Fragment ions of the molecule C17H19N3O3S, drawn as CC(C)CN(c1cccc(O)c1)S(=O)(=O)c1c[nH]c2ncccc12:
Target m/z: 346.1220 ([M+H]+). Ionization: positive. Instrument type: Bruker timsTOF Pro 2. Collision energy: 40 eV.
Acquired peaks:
91.0420:4 109.0525:5 118.0530:100 122.0606:58 133.0401:9 164.1075:6 181.0072:6 183.0235:4
